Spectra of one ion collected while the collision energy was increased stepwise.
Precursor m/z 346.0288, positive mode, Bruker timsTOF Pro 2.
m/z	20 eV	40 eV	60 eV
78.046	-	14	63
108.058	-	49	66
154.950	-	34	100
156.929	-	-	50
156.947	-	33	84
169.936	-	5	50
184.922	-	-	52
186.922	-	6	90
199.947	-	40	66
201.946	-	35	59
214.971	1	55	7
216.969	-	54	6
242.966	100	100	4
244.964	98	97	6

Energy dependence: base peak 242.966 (C9H8BrO3+) at low CE -> 154.950 (C6H4Br+) at high CE.
ADDUCT	[M+H]+
FRAGMENTS	242.966 C9H8BrO3+, 214.971 C8H8BrO2+, 199.947 C7H5BrO2+, 169.936 C6H3BrO+, 154.950 C6H4Br+, 108.058 C7H8O+
FORMULA	C13H16BrNO5
SMILES	COc1cc(C(=O)NCC(C)C(=O)O)cc(OC)c1Br
